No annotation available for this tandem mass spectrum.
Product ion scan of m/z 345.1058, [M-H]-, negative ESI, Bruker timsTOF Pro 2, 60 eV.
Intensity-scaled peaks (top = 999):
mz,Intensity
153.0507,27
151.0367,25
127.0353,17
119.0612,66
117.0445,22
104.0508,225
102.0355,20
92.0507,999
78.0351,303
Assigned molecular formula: C18H16F2N2O3. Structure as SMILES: C(Cc1ccncc1)(NC(=O)C1CC1c1ccc(F)c(F)c1)C(=O)O.
